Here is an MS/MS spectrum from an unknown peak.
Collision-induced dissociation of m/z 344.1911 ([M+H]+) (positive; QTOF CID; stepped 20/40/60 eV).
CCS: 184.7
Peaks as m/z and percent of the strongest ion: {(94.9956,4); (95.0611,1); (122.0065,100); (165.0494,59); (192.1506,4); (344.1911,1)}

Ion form [M+H]+; neutral M computed as 344.1911 - 1.0073 = 343.1838.
35 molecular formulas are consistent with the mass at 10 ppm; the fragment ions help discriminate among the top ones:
C18H25N5S +2.2 ppm, 100%
C17H30ClN3S -3.1 ppm, 100%
C14H25N5O5 -5.1 ppm, 100%
C15H23F2N5O2 +5.4 ppm, 100%
C15H29N5S2 -7.6 ppm, 100%
Tied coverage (C18H25N5S / C14H25N5O5). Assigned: C18H25N5S | +2.2 ppm | RDBE 9
So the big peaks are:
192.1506 C11H18N3+, loss of C7H8N2S
165.0494 C8H9N2S+, loss of C10H17N3
122.0065 C6H4NS+, loss of C12H22N4
94.9956 C5H3S+, loss of C13H23N5
Likely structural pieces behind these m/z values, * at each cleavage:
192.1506 *CC1CCCN(C)C1c1cnn(C)c1
165.0494 *CN(C)Cc1ccc(C#N)s1
122.0065 *Cc1ccc(C#N)s1
94.9956 *Cc1ccc(*)s1
All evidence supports C18H25N5S with the connectivity CN(Cc1ccc(C#N)s1)CC1CCCN(C)C1c1cnn(C)c1.
